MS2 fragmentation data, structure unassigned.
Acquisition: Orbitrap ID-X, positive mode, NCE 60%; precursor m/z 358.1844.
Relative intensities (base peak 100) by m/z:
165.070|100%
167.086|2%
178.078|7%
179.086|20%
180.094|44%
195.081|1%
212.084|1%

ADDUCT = [M+H]+
NEUTRAL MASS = 357.1763
PRECURSOR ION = C21H28NO2S+
FRAGMENTS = 180.094 C14H12+, 179.086 C14H11+, 178.078 C14H10+
FORMULA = C21H27NO2S
RDBE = 9
GROUPS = secondary amine, benzene ring
SMILES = Cc1ccc(C(NC2CCCCC2)c2cccc(S(C)(=O)=O)c2)cc1
NAME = N-[(3-methanesulfonylphenyl)(4-methylphenyl)methyl]cyclohexanamine
